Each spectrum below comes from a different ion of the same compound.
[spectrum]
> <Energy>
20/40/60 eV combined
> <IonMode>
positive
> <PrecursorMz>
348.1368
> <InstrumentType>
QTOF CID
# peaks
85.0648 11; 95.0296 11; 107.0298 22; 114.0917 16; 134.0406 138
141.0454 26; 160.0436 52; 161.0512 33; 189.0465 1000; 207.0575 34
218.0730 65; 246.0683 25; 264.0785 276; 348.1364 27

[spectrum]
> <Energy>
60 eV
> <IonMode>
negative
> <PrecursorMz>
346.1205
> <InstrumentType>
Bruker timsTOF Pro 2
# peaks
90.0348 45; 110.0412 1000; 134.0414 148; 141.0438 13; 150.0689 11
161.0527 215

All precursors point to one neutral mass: 347.1295 from 348.1368 as [M+H]+; 347.1278 from 346.1205 as [M-H]-.
Question: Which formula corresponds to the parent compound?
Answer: C17H18FN3O4
Question: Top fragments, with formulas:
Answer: from the [M+H]+ precursor, 264.0785 C12H11FN3O3+, 218.0730 C11H9FN3O+, 189.0465 C10H6FN2O+, 161.0512 C9H6FN2+, 160.0436 C9H5FN2+
Question: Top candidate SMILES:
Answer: O=C(O)CN(C(=O)c1ccn(-c2ccc(F)cc2)n1)C1CCOCC1
